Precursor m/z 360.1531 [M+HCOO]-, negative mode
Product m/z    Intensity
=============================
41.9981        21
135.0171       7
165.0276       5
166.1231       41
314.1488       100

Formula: C15H20F3N3O
Neutral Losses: CH2O2 (formic acid from the adduct) to 314.1488
Smiles: O=C(NCc1ncc(C(F)(F)F)[nH]1)C1CC1C1CCCCC1
Instrument: Orbitrap ID-X
Collision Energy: NCE 15/20/60 merged
